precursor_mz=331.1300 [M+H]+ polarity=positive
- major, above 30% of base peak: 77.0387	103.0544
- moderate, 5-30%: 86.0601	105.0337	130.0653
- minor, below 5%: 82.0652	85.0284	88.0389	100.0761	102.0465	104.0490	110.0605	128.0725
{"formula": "C17H18N2O5", "smiles": "O=C(O)CC1CN(C(=O)Cc2coc(-c3ccccc3)n2)CCO1", "instrument": "Bruker timsTOF Pro 2", "collision_energy": "60 eV", "ccs": "178.5"}
